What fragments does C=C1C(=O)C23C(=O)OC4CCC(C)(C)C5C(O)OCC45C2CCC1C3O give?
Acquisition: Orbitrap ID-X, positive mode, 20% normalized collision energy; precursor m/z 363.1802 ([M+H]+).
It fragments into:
high (> 30 %) | 363.180; 299.164; 281.154
mid (5–30 %) | 345.170; 327.159; 317.175; 253.159; 177.055; 161.132; 151.039; 123.117; 95.085
